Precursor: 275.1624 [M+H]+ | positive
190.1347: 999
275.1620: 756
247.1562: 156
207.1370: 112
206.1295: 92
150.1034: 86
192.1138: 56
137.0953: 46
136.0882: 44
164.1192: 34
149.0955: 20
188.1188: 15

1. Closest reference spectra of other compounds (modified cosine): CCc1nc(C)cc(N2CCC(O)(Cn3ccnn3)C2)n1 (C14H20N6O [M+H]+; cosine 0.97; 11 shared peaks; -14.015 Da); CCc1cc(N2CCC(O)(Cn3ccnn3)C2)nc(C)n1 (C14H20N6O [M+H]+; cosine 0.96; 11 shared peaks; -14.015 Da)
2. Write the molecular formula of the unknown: C13H18N6O
3. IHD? 8
4. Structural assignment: Cc1cc(N2CCC(O)(Cn3ccnn3)C2)nc(C)n1
5. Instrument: Bruker timsTOF Pro 2
6. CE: 20 eV
